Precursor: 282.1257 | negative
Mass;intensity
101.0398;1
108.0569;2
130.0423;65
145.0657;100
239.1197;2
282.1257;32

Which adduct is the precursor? [M-H]-. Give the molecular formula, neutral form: C16H17N3O2. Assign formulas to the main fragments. 145.0657 C10H9O-. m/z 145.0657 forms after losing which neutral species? C6H7N3O. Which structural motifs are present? amide, benzene ring, furan, pyrazole. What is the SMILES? CCc1ccc2occ(C(=O)NCc3ccnn3C)c2c1. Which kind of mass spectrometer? Bruker timsTOF Pro 2. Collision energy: 20/40/60 eV combined. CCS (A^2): 170.2.
